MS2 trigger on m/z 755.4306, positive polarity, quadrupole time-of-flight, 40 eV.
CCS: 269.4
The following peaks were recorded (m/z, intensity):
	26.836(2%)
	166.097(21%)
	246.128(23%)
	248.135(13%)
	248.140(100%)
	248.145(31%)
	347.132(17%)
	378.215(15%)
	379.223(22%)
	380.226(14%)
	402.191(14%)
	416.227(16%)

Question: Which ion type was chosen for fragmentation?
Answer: [2M+H]+
Question: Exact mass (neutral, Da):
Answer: 377.2103
Question: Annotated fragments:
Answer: 248.140 C13H18N3O2+
Question: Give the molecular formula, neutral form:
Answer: C23H27N3O2
Question: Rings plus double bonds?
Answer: 12
Question: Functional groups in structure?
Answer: amide, lactam, tertiary amine, benzene ring
Question: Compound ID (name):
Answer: 2-[methyl(1,2,3,4-tetrahydronaphthalen-1-yl)amino]-N-[4-(2-oxopyrrolidin-1-yl)phenyl]acetamide
Question: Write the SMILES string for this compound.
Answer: CN(CC(=O)Nc1ccc(N2CCCC2=O)cc1)C1CCCc2ccccc21
